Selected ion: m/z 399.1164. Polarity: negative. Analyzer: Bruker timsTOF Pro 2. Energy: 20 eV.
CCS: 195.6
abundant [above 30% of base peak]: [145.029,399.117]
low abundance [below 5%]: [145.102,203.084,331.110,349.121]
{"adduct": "[M-H]-", "candidate_formulas": "C21H18F2N2O4 (+0.5 ppm), C12H24ClF3N2O7 (+3.2 ppm), C12H23F2N6O3PS (-5.3 ppm), C11H22ClFN8O3S (+7.2 ppm), C17H20F3N4O2P (-9.8 ppm); 175 CHNOPSFCl formulas within 10 ppm", "formula": "C21H18F2N2O4", "precursor_ion": "C21H17F2N2O4-", "fragments": "145.029 C9H5O2-", "smiles": "O=C(NC1CCN(c2ccccc2OC(F)F)C1)c1cc(=O)c2ccccc2o1"}
